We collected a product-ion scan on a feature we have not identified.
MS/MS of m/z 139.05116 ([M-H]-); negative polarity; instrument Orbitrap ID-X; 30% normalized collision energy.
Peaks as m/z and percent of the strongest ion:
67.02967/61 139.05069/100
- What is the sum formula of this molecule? C6H8N2O2
- What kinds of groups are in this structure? carboxylic acid; pyrazole
- Which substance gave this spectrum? 2-(1H-pyrazol-1-yl)propanoic acid
- Proposed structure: O=C(O)C(C)n1cccn1
